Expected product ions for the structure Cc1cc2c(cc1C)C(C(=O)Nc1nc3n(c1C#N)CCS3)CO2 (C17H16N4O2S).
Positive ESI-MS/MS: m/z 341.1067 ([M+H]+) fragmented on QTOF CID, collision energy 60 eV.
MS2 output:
119.0859:100 91.0546:30 147.0809:13 117.0703:11 104.0620:8 167.0391:7 113.0171:7 103.0546:6 86.0062:6 77.0391:5 139.0079:4 121.0511:4 140.0282:4 115.0545:4 93.0706:4 132.0568:3
